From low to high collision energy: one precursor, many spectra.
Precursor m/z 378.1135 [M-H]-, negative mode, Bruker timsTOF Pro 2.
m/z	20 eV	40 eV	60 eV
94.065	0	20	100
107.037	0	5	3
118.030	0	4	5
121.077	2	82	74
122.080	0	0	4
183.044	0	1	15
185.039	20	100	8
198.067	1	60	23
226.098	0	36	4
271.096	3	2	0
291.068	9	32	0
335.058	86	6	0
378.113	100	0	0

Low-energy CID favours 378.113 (C17H20N3O5S-), whereas high-energy CID favours 94.065 (C6H8N-).
What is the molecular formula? C17H21N3O5S
Deduced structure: CC(C)Oc1c(NS(=O)(=O)c2c(C3CC3)cnn2C)cccc1C(=O)O
Proposed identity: 3-(4-cyclopropyl-1-methyl-1H-pyrazole-5-sulfonamido)-2-(propan-2-yloxy)benzoic acid
